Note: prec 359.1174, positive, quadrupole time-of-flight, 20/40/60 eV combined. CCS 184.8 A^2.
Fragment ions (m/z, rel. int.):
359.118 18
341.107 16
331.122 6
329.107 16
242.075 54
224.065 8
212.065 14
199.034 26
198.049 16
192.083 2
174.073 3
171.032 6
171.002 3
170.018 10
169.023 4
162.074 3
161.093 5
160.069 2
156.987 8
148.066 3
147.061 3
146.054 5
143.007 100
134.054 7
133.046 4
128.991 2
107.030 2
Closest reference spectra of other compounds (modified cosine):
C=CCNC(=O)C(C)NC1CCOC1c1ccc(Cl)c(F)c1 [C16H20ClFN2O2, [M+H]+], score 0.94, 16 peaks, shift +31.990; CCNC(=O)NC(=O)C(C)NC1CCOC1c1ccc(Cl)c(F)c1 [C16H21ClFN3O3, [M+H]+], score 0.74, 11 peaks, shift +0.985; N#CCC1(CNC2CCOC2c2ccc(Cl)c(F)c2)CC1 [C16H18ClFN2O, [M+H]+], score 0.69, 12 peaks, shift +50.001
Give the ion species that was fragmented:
[M+H]+
Mass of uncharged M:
358.1096
Formula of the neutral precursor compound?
C16H20ClFN2O4
Assign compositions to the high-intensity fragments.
242.075 C12H14ClFNO+, 199.034 C10H9ClFO+, 143.007 C7H5ClF+
Which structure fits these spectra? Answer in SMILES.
COC(=O)CNC(=O)C(C)NC1CCOC1c1ccc(Cl)c(F)c1
